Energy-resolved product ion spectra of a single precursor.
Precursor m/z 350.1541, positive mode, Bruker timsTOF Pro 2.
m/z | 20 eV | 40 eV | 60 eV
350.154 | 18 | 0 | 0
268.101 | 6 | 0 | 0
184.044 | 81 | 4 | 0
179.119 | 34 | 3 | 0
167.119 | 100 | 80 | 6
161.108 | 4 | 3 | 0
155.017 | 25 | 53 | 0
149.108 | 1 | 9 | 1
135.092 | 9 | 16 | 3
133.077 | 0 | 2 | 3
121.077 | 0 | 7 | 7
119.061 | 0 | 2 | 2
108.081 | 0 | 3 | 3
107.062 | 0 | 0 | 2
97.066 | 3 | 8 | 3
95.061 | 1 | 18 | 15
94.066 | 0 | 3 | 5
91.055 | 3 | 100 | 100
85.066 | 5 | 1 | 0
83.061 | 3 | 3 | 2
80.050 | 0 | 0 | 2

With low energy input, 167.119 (C9H15N2O+) is the prominent product ion; with high energy input, 91.055 (C7H7+) is.
- The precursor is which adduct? [M+H]+
- Main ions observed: 184.044 C8H10NO2S+; 179.119 C10H15N2O+; 167.119 C9H15N2O+; 155.017 C7H7O2S+; 135.092 C8H11N2+; 95.061 C5H7N2+; 91.055 C7H7+
- Predicted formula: C17H23N3O3S
- Identify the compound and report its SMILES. Cc1ccccc1S(=O)(=O)NCC1CCCOC1c1cnn(C)c1
